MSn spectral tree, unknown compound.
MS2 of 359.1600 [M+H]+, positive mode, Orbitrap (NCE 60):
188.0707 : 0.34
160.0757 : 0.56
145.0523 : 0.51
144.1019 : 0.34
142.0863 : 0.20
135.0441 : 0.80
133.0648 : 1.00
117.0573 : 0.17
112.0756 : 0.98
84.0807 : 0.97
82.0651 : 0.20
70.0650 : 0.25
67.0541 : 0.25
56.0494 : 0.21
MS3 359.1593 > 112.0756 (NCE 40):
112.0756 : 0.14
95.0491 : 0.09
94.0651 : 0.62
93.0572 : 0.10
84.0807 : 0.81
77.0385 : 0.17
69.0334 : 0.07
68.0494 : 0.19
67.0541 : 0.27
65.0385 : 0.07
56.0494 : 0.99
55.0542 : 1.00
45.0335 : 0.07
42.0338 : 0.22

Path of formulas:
C19H23N2O5+ -(C13H13NO4)-> C6H10NO+
- Give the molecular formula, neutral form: C19H22N2O5
- Compound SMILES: COC(=O)C1CCN(C(=O)Cc2cc(-c3ccc(OC)cc3)on2)CC1
